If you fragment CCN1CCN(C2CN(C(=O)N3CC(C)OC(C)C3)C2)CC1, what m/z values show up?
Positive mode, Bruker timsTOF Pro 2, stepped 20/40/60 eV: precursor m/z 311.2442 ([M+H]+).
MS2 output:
84.081 <11> C5H10N+
96.081 <7> C6H10N+
111.092 <18> C6H11N2+
142.087 <16> C7H12NO2+
153.139 <73> C9H17N2+
196.145 <39> C10H18N3O+
197.129 <6> C10H17N2O2+
311.245 <100> C16H31N4O2+
CCS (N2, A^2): 179.7
